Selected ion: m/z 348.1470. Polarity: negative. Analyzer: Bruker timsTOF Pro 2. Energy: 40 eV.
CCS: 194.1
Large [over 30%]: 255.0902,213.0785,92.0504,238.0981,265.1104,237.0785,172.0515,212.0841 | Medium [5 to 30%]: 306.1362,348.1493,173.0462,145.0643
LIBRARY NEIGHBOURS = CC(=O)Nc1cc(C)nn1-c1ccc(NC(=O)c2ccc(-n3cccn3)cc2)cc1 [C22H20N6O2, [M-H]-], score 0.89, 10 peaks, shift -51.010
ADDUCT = [M-H]-
FORMULA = C19H19N5O2
FRAGMENTS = 306.1362 C17H16N5O-; 255.0902 C13H11N4O2-; 237.0785 C13H9N4O-; 213.0785 C11H9N4O-; 212.0841 C12H10N3O-; 92.0504 C6H6N-
GROUPS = amide; benzene ring; pyridine; pyrazole
SMILES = O=C(Nc1ccc(-n2nc(C)cc2NC(C)=O)cc1)c1cccnc1C
